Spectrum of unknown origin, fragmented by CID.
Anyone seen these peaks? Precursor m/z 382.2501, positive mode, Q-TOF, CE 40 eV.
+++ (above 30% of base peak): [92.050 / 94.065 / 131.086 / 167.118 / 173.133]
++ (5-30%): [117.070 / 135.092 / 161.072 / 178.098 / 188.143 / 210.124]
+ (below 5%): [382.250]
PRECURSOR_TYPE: [M+H]+. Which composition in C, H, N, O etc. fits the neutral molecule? C23H31N3O2. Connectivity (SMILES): COCCN(Cc1cccnc1)C(=O)NC1CCCc2ccc(C(C)C)cc21.
